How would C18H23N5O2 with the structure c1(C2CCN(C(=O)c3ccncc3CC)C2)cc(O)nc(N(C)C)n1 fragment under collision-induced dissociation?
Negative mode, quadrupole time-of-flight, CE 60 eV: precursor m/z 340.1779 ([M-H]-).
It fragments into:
# high
135.0553 [C7H7N2O-], 164.0830 [C8H10N3O-], 178.0979 [C9H12N3O-], 205.1113 [C10H13N4O-]
# mid
92.0144 [C5H2NO-], 133.0385, 176.0841 [C9H10N3O-], 177.0900, 191.0924 [C9H11N4O-], 207.1283, 212.0505, 340.1767 [C18H22N5O2-]
